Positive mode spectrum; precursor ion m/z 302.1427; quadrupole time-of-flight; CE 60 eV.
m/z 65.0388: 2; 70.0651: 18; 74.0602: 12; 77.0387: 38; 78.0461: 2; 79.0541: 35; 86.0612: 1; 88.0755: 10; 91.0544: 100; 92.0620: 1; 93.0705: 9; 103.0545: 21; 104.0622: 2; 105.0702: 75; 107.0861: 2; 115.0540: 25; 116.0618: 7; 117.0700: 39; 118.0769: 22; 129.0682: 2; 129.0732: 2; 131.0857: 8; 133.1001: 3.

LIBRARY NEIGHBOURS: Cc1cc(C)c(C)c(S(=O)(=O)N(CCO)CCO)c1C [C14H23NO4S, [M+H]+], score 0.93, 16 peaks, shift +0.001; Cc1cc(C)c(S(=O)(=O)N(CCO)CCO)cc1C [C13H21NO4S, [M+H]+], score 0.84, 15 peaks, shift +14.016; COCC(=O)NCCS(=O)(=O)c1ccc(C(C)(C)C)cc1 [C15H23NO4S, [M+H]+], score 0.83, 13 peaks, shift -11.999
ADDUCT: [M+H]+
NEUTRAL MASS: 301.1348
CANDIDATE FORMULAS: C14H23NO4S (+2.1 ppm), C12H25F2NOS2 (+2.9 ppm), C11H21F2NO6 (+5.7 ppm), C18H15N5 (+8.9 ppm), C14H20FNO5 (+9.5 ppm); 27 CHNOPSFCl formulas within 10 ppm
FORMULA: C14H23NO4S
FRAGMENTS: 118.0769 C9H10+, 117.0700 C9H9+, 115.0540 C9H7+, 79.0541 C6H7+, 77.0387 C6H5+
DIAGNOSTIC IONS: 77.0387 = phenyl
SMILES: CC(C)(C)c1ccc(S(=O)(=O)N(CCO)CCO)cc1
